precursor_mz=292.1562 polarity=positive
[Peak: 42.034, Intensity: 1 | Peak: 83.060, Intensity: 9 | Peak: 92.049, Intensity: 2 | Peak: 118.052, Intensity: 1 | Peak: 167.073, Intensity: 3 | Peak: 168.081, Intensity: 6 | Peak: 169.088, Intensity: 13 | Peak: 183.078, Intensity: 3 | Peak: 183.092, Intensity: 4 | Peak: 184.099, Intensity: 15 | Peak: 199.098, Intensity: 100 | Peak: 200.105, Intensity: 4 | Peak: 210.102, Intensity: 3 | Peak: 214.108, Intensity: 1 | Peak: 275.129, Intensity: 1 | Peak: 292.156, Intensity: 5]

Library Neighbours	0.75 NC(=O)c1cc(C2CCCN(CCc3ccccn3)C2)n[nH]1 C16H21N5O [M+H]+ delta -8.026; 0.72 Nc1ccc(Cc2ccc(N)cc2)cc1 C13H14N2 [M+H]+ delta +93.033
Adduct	[M+H]+
Neutral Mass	291.1484
Formula	C17H17N5
Groups	aniline nitrogen; benzene ring; pyrimidine
Smiles	Cc1cc(N)nc(Nc2ccc(Nc3ccccc3)cc2)n1
Instrument	Orbitrap ID-X
Collision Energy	NCE 60%
